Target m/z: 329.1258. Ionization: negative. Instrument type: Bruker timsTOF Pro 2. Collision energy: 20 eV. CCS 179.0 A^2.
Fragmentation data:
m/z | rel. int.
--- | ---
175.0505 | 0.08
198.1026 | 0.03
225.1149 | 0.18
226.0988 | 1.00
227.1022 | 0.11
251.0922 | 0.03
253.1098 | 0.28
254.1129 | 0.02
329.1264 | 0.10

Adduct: [M-H]-
Neutral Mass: 330.1328
Fragments: 253.1098 C14H13N4O-; 251.0922 C14H11N4O-; 226.0988 C13H12N3O-; 225.1149 C13H13N4-
Formula: C16H18N4O4
Rdbe: 10
Smiles: COCC1(C(=O)O)CCCN1C(=O)c1ccc(-n2cnnc2)cc1
